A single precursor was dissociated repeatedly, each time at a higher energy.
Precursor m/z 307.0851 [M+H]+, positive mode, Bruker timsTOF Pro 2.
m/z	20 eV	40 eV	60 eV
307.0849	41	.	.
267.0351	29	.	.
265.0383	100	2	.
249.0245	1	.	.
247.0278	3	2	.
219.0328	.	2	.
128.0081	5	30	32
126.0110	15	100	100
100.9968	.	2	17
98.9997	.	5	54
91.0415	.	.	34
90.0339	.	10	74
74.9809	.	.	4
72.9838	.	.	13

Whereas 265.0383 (C12H10ClN2O3+) is the most intense fragment under gentle conditions, 126.0110 (C6H5ClN+) prevails under harsh ones.
fragments: 265.0383 C12H10ClN2O3+, 126.0110 C6H5ClN+, 91.0415 C6H5N+, 90.0339 C6H4N+
formula: C15H15ClN2O3
smiles: CC(C)OC(=O)c1ccn(Cc2ccc(Cl)cn2)c(=O)c1
